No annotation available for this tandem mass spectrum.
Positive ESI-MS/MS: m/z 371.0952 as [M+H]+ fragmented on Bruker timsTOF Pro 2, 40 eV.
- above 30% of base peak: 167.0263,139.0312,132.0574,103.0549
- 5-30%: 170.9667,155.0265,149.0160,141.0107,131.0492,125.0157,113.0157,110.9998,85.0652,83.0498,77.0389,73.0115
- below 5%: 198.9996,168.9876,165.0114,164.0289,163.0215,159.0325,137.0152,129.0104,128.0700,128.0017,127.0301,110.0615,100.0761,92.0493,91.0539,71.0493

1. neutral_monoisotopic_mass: 370.0866
2. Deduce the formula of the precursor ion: C15H20ClN4O3S+
3. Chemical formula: C15H19ClN4O3S
4. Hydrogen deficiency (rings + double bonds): 8
5. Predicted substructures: alcohol; thioether; benzene ring; aryl chloride
6. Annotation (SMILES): n1nnc(SCC(O)COc2ccc(Cl)cc2)n1CC1CCCO1
